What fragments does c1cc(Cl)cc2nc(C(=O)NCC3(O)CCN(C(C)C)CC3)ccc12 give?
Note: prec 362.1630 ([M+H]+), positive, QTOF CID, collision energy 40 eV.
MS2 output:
Big peaks [30-100%]: 96.081 [C6H10N+] 138.128 [C9H16N+] 162.011 [C9H5ClN+] 273.079 [C15H14ClN2O+]. Mid-size peaks [5-30%]: 72.081 [C4H10N+] 84.081 [C5H10N+] 126.128 [C8H16N+] 181.134 [C10H17N2O+] 189.022 [C10H6ClN2+] 190.006 [C10H5ClNO+] 255.069 [C15H12ClN2+] 257.073 284.096 [C16H15ClN3+] 326.141 [C19H21ClN3+] 344.152 [C19H23ClN3O+].
